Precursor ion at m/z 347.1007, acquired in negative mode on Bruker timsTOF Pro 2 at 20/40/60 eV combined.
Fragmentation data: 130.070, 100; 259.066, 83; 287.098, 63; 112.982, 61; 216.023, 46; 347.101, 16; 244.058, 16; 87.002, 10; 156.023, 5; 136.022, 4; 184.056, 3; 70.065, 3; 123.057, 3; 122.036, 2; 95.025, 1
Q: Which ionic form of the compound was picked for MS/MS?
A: [M-H]-
Q: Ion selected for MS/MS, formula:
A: C16H19N4OS2-
Q: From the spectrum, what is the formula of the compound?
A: C16H20N4OS2
Q: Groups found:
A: urea; thioether; benzene ring
Q: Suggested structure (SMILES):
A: CC1SCCN(C(=O)NCc2nnc(-c3ccccc3)s2)C1C
Q: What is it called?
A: 2,3-dimethyl-N-[(5-phenyl-1,3,4-thiadiazol-2-yl)methyl]thiomorpholine-4-carboxamide
